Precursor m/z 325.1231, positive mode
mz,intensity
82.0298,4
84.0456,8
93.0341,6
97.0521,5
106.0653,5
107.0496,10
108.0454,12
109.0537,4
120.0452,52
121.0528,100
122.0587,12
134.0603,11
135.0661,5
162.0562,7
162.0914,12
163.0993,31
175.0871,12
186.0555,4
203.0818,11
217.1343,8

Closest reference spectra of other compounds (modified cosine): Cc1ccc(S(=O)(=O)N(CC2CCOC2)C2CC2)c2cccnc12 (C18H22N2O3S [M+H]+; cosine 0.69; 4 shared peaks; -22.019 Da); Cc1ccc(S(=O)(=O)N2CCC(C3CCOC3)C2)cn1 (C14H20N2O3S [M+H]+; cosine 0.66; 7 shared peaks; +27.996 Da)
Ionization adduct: [M+H]+
Molecule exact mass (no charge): 324.1144
Possible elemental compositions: C16H16N6S (+0.3 ppm), C12H18F6O3 (-0.6 ppm), C15H20N2O4S (+4.5 ppm), C17H18F2O4 (-4.6 ppm), C12H18F2N2O6 (+7.8 ppm); 58 CHNOPSFCl formulas within 10 ppm
Based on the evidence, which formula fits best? C15H20N2O4S
Precursor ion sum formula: C15H21N2O4S+
Canonical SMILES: CCCOc1ccc(N(Cc2cc(C)no2)S(C)(=O)=O)cc1
Instrument: Bruker timsTOF Pro 2
Collision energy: 40 eV
